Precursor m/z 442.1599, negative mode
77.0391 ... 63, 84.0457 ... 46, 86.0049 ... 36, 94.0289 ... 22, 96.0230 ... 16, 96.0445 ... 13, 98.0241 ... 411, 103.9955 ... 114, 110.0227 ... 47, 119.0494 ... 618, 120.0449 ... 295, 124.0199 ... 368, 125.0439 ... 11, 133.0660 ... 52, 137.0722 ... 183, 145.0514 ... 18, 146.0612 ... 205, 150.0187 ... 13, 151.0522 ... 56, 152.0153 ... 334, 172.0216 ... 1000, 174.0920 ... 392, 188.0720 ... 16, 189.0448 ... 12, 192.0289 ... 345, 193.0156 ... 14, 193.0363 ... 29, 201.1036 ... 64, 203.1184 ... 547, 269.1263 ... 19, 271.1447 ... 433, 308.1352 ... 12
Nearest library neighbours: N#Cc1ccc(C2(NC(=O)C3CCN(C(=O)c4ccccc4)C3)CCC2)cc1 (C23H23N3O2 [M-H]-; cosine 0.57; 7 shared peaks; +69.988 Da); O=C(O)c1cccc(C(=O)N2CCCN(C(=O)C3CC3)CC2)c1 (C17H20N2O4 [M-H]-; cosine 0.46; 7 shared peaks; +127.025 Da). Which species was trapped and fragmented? [M+HCOO]-. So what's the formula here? C19H22F3N3O3. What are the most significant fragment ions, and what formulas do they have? 271.1447 C16H19N2O2-, 203.1184 C12H15N2O-, 172.0216 C7H4F2NO2-, 119.0494 C8H7O-, 98.0241 C4H4NO2-. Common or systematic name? N-{1-[5-oxo-1-(2,2,2-trifluoroethyl)pyrrolidine-3-carbonyl]piperidin-4-yl}benzamide. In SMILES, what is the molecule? C1CN(C(=O)C2CC(=O)N(CC(F)(F)F)C2)CCC1NC(=O)c1ccccc1. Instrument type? Bruker timsTOF Pro 2. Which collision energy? 60 eV. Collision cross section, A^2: 212.9.
